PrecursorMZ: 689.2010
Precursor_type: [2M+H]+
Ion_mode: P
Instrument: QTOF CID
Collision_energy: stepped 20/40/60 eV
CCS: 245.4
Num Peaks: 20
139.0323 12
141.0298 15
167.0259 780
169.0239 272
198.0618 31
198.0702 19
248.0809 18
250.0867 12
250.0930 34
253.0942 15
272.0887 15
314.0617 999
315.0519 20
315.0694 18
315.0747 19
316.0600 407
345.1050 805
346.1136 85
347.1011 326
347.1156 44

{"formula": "C15H21ClN2O3S", "groups": "amide; sulfonamide; benzene ring; pyrrolidine; aryl chloride", "smiles": "CNS(=O)(=O)CC1CCCN1C(=O)c1cc(C)c(C)cc1Cl"}
